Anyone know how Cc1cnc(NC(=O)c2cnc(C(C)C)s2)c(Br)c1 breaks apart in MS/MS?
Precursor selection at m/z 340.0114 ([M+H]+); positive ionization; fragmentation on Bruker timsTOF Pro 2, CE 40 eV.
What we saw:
83.9907 17 C3H2NS+
113.0300 10 C5H7NS+
126.0382 100 C6H8NS+
128.0539 23 C6H10NS+
154.0333 47 C7H8NOS+
169.9610 17 C6H5BrN+
212.9667 8 C7H6BrN2O+
Ion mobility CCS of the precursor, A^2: 169.1
